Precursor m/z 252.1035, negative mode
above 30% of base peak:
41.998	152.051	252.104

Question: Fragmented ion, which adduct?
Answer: [M-H]-
Question: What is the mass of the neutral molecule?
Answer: 253.1114
Question: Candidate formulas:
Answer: C9H15N7S (-0.7 ppm), C8H17ClFN5O (+0.8 ppm), C10H21Cl2N3 (-1.9 ppm), C13H16FNO3 (-2.5 ppm), C6H13F2N7O2 (+3.5 ppm); 9 CHNOPSFCl formulas within 5 ppm
Question: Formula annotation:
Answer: C13H16FNO3
Question: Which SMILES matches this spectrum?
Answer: Cc1cc(F)ccc1C(=O)NCC(C)(C)C(=O)O
Question: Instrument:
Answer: Orbitrap ID-X
Question: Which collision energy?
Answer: NCE 20/30/60 merged
